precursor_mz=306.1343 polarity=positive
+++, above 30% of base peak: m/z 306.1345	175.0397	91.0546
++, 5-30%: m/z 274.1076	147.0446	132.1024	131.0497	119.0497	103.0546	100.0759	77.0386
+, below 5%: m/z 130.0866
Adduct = [M+H]+
Neutral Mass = 305.1263
Formula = C16H19NO5
Diagnostic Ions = 100.0759 = methylene-morpholinium; 77.0386 = phenyl
Groups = carboxylic acid, methoxy, tertiary amine, benzene ring, morpholine, furan
Smiles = COCC1COCCN1Cc1c(C(=O)O)oc2ccccc12
Instrument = Bruker timsTOF Pro 2
Collision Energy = stepped 20/40/60 eV
Ccs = 165.2
